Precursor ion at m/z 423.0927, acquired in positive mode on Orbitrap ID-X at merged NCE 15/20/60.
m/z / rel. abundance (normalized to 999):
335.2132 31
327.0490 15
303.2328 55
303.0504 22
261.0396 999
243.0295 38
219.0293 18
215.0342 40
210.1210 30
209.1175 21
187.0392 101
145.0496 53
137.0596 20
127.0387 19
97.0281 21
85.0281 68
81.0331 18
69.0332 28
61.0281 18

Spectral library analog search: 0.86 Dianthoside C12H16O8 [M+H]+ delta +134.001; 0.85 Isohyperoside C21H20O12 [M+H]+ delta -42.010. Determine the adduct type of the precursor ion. [M+H]+. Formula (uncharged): C19H18O11. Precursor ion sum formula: C19H19O11+. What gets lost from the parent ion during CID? C6H10O5 (an anhydrohexose) to 261.0396, C6H12O6 (a hexose) to 243.0295. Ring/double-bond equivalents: 11. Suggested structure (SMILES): O=c1c2c(O)cc(OC3OC(CO)C(O)C(O)C3O)cc2oc2c(O)ccc(O)c12.
